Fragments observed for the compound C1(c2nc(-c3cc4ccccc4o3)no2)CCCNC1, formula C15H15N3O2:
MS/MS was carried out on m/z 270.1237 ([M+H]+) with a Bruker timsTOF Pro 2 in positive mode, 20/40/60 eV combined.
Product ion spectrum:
strong (>30%): 84.081 [C5H10N+] 112.076 270.124 [C15H16N3O2+]
weak (<5%): 134.060
